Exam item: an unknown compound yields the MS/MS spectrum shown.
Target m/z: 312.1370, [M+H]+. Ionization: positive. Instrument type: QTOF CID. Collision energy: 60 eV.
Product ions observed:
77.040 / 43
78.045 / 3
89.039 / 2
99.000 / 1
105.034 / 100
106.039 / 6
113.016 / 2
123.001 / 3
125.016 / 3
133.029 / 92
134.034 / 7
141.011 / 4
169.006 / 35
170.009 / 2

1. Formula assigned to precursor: C16H23ClNO3+
2. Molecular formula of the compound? C16H22ClNO3
3. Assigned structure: c1(C(=O)O)cccc(CN2CCC(OCC(C)C)C2)c1Cl
